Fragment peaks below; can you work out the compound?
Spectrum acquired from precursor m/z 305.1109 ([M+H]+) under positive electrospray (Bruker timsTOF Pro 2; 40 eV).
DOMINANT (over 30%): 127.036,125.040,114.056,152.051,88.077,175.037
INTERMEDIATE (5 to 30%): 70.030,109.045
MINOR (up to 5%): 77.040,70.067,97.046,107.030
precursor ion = C13H16F3N2O3+
diagnostic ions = 109.045 = fluorobenzyl
formula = C13H15F3N2O3
rdbe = 6
groups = urea, benzene ring, morpholine, aryl fluoride
smiles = O=C(NCc1c(F)cccc1OC(F)F)N1CCOCC1
